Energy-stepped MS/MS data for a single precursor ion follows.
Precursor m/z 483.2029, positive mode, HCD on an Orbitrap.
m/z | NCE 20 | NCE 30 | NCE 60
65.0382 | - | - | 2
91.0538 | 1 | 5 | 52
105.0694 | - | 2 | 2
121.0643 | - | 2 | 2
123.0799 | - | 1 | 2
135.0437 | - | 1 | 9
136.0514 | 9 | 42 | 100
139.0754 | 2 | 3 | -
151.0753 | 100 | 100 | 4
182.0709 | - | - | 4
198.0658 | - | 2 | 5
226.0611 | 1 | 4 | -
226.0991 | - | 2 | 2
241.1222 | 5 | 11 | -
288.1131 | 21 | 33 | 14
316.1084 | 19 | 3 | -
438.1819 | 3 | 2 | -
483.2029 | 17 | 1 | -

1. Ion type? [M+H]+
2. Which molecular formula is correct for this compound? C28H26N4O4
3. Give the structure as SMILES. O=C(Cn1c2ccccc2c2ncn(Cc3ccccc3)c(=O)c21)NCc1cccc(OC)c1OC
